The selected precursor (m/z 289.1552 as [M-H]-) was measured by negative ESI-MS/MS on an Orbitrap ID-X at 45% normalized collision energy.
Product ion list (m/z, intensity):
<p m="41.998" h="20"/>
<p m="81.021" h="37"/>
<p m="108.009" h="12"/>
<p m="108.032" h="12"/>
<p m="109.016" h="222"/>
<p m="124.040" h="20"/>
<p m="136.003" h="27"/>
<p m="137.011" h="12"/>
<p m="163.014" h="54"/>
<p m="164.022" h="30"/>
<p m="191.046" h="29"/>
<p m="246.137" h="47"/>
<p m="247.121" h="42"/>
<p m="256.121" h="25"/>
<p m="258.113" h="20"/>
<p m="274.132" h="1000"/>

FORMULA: C16H22N2O3
SMILES: COc1c[nH]c(C(=O)NC2CC2C2CCCCC2)cc1=O
